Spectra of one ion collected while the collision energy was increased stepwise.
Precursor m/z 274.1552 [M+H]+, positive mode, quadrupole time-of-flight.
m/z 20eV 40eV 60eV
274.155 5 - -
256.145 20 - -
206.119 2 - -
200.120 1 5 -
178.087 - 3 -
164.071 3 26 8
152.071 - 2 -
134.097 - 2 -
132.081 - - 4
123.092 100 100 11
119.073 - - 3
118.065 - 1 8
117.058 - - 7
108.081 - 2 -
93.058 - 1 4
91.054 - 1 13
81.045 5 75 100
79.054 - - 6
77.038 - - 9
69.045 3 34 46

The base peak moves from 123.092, C7H11N2+, at the lowest energy to 81.045, C4H5N2+, at the highest.
Fragments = 256.145 C15H18N3O+; 164.071 C9H10NO2+; 123.092 C7H11N2+; 91.054 C7H7+; 81.045 C4H5N2+; 69.045 C3H5N2+
Formula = C15H19N3O2
Name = 3-methyl-5-{[4-(1H-pyrazol-1-yl)butan-2-yl]amino}benzoic acid
Smiles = Cc1cc(NC(C)CCn2cccn2)cc(C(=O)O)c1
